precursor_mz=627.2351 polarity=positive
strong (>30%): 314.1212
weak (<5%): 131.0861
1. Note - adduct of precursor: [2M+H]+
2. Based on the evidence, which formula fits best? C18H19NO2S
3. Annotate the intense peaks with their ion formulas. 314.1212 C18H20NO2S+, 131.0861 C10H11+
4. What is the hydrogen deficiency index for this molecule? 10
5. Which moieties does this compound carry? amide; benzene ring
6. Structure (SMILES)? CS(=O)c1ccc(C(=O)NCc2ccc3c(c2)CCC3)cc1
7. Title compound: N-[(2,3-dihydro-1H-inden-5-yl)methyl]-4-methanesulfinylbenzamide
8. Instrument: Bruker timsTOF Pro 2
9. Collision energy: 20 eV
10. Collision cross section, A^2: 248.5
